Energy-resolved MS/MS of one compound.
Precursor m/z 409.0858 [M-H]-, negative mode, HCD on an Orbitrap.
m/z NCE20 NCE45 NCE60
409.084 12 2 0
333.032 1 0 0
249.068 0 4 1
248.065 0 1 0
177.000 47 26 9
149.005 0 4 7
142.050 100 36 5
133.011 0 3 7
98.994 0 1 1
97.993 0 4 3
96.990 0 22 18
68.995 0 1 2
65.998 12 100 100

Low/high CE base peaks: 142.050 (C6H8NO3-) / 65.998 (C3NO-).
Main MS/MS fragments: 177.000 C9H5O2S-, 142.050 C6H8NO3-, 65.998 C3NO-. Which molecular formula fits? C21H18N2O5S. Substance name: 2-methoxyethyl 2-amino-5-oxo-4-(3-pyridinyl)-4H,5H-thiochromeno[4,3-b]pyran-3-carboxylate. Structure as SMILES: COCCOC(=O)C1=C(N)Oc2c(c(=O)sc3ccccc23)C1c1cccnc1.
